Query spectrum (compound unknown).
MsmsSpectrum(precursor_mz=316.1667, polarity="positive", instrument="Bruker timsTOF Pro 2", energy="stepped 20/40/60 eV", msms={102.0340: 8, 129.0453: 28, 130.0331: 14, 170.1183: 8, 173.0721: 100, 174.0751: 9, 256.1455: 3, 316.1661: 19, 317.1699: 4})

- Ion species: [M+H]+
- Neutral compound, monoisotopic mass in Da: 315.1583
- Ion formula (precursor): C17H22N3O3+
- Interpret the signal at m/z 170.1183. C9H16NO2+
- Suggest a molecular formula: C17H21N3O3
- What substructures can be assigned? ester, methoxy, tertiary amine, benzene ring, piperidine, pyrimidine
- Write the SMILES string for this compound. COC(=O)C1CCCCN1CCn1cnc2ccccc2c1=O
